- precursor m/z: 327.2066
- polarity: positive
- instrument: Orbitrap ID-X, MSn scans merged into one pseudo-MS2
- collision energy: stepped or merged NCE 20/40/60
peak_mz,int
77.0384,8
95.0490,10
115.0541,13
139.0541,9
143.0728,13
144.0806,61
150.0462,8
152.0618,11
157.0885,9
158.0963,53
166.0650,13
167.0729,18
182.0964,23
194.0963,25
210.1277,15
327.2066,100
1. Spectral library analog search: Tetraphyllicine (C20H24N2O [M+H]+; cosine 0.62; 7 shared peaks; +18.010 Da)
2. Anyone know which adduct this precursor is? [M+H]+
3. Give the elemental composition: C20H26N2O2
4. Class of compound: Alkaloids and derivatives > Ajmaline-sarpagine alkaloids
5. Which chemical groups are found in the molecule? alcohol, tertiary amine, aniline nitrogen, benzene ring, piperidine
6. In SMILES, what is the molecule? CCC1C2CC3C4N(C)c5ccccc5C45CC(C2C5O)N3C1O
7. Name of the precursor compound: (+)-Ajmaline
8. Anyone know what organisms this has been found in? Rauvolfia serpentina, Rauvolfia volkensii, Rauvolfia verticillata and 24 more
